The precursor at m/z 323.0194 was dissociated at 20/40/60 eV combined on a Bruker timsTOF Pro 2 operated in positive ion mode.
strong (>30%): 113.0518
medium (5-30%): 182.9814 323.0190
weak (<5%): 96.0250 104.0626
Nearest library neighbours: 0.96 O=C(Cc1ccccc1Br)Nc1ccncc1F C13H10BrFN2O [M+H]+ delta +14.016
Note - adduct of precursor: [M+H]+
Which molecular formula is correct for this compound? C14H12BrFN2O
Fragment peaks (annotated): 113.0518 C5H6FN2+; 96.0250 C5H3FN+
Substructure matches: amide; benzene ring; pyridine; aryl fluoride; aryl bromide
2D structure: Cc1cc(Br)ccc1CC(=O)Nc1ccncc1F
Name: 2-(4-bromo-2-methylphenyl)-N-(3-fluoropyridin-4-yl)acetamide
